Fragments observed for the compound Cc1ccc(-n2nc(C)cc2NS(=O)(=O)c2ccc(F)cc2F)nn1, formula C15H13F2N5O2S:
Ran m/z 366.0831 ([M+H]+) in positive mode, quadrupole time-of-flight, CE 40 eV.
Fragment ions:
strong (>30%): 149.0826 189.1013
medium (5-30%): 148.0749 174.0775 188.0936
weak (<5%): 94.0530 95.0604 121.0642 122.0712 147.0670 148.0877 160.0875 172.0751 173.0821
